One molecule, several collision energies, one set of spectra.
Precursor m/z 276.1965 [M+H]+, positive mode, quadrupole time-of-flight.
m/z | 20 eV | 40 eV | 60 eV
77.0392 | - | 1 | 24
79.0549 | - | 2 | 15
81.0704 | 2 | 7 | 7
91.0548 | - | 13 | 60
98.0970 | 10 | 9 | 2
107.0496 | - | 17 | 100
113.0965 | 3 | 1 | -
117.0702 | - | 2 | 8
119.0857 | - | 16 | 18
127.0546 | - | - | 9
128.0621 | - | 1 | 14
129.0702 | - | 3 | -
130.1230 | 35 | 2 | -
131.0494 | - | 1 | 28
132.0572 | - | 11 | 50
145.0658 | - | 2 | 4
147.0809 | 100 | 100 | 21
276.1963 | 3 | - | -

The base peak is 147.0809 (C10H11O+) when the collision energy is low and 107.0496 (C7H7O+) when it is high.
FRAGMENTS	147.0809 C10H11O+, 132.0572 C9H8O+, 131.0494 C9H7O+, 130.1230 C7H16NO+, 128.0621 C10H8+, 119.0857 C9H11+, 107.0496 C7H7O+, 98.0970 C6H12N+
FORMULA	C17H25NO2
SMILES	COC1CCCC(NC2CCCc3c(O)cccc32)C1
